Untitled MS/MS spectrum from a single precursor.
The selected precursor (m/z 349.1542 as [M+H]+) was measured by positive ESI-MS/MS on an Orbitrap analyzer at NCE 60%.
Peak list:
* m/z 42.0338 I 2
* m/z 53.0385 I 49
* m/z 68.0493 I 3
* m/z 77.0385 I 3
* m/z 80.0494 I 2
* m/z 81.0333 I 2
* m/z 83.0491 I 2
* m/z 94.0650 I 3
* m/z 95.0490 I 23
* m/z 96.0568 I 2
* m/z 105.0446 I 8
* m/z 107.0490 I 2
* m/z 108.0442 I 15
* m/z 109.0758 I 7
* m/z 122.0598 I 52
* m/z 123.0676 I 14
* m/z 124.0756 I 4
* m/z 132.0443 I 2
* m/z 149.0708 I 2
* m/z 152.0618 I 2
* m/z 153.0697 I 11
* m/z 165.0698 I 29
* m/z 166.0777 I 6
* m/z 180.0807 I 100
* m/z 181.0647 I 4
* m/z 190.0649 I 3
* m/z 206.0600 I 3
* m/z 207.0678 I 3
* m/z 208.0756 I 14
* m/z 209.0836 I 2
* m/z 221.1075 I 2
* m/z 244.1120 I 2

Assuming [M+H]+, subtracting the adduct gives 349.1542 - 1.0073 = 348.1469 Da for the neutral.
Formula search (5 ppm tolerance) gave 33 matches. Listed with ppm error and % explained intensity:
C11H18F2N8O3 -0.2 ppm, 99%
C21H20N2O3 -1.3 ppm, 100%
C15H21N6O2P +1.6 ppm, 98%
Best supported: C21H20N2O3, mass error -1.3 ppm, RDBE 13.
MS2 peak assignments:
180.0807 C13H10N+, loss of C8H11NO3
165.0698 C13H9+, loss of C8H12N2O3
122.0598 C7H8NO+, loss of C14H13NO2
108.0442 C6H6NO+, loss of C15H15NO2
53.0385 C4H5+, loss of C17H16N2O3
This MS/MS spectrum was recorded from c1ccccc1C(O)(C(=O)NN=C(C)c1ccc(C)o1)c1ccccc1, which has the formula C21H20N2O3.
